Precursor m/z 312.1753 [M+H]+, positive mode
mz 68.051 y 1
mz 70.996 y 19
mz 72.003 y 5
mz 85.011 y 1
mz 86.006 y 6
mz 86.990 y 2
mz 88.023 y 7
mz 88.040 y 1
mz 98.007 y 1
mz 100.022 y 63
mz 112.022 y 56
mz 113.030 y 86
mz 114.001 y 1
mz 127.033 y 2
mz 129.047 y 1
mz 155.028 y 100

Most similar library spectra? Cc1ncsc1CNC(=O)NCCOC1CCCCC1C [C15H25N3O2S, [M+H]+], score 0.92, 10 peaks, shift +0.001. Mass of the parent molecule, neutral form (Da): 311.1667. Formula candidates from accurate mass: C20H22FNO (-1.7 ppm), C15H25N3O2S (+4.1 ppm), C14H27ClFNO3 (+5.4 ppm), C12H23F2N3O4 (+7.6 ppm); 25 CHNOPSFCl formulas within 10 ppm. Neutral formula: C15H25N3O2S. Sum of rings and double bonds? 5. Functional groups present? urea, thiazole. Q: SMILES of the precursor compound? Cc1ncc(CNC(=O)NCCOC2CCCCC2C)s1. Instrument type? Bruker timsTOF Pro 2. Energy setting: 60 eV.
